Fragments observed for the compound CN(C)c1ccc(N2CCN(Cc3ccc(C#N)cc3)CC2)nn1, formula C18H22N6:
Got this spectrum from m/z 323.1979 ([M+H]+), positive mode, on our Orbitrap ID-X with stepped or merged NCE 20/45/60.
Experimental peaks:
109.063 | 9 C5H7N3+; 116.049 | 12 C8H6N+; 122.071 | 16 C6H8N3+; 124.086 | 7 C6H10N3+; 138.090 | 7 C6H10N4+; 151.097 | 12 C7H11N4+; 165.113 | 30 C8H13N4+; 323.198 | 100 C18H23N6+
